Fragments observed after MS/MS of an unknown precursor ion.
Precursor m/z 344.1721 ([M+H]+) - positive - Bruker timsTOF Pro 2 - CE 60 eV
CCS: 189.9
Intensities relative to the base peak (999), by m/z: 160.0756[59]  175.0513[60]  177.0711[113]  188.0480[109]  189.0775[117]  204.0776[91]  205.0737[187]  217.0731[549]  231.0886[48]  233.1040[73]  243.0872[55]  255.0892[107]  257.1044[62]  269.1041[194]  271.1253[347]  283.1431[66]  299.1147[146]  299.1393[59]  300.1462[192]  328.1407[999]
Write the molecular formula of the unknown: C17H21N5O3
Annotated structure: COc1cc2nc(N3CCC4(CNC(=O)C4)C3)nc(N)c2cc1OC
